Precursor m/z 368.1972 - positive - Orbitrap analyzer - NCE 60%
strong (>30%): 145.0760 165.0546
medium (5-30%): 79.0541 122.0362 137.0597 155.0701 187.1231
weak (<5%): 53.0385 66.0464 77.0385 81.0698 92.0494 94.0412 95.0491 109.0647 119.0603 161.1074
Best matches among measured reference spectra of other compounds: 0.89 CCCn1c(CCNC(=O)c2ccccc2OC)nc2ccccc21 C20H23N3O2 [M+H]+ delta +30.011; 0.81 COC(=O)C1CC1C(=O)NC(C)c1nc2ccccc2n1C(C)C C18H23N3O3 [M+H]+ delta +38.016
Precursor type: [M+H]+
Possible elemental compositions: C21H25N3O3 (+0.9 ppm), C13H26F5N3O3 (+1.3 ppm), C16H25F4N3O2 (+4.4 ppm); 23 CHNOPSFCl formulas within 5 ppm
Formula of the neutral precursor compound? C21H25N3O3
For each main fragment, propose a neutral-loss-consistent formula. 187.1231 C12H15N2+, 165.0546 C9H9O3+, 145.0760 C9H9N2+, 137.0597 C8H9O2+, 79.0541 C6H7+
Peaks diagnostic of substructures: 77.0385 = phenyl
Which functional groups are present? amide, methoxy, benzene ring, imidazole
Identify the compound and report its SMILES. CCCn1c(C(C)NC(=O)c2ccc(OC)c(OC)c2)nc2ccccc21
